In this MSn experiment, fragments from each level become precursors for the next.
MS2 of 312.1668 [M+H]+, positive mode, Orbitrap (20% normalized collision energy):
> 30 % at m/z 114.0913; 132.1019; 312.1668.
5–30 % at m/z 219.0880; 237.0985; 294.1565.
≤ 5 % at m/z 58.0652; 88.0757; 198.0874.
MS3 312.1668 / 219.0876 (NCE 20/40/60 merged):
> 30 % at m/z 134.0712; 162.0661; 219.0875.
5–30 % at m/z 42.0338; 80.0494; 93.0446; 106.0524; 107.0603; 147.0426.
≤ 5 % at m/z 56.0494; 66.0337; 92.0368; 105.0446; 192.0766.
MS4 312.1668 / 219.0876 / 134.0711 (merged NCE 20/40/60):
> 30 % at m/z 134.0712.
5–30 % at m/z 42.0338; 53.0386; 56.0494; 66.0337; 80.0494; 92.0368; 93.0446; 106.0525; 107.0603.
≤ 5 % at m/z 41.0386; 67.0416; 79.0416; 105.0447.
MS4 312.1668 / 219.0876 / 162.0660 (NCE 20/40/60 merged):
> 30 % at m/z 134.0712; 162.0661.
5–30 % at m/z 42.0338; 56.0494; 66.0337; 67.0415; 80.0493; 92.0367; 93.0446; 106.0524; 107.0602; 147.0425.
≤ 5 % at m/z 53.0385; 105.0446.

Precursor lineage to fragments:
C13H22N5O4+, minus C3H11NO2 gives C10H11N4O2+, minus C2H3NO gives C8H8N3O+
{"formula": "C13H21N5O4", "smiles": "CN(CCO)CC(O)Cn1cnc2c1c(=O)n(C)c(=O)n2C", "name": "Xanthinol"}
